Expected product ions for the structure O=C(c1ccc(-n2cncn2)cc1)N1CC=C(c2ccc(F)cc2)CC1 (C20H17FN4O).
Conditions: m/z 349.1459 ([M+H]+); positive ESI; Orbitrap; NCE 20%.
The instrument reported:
**intense, over 30%** 172.0504 349.1455
**moderate, 5 to 30%** 161.0759 201.0770
**faint, up to 5%** 182.0270 272.1033
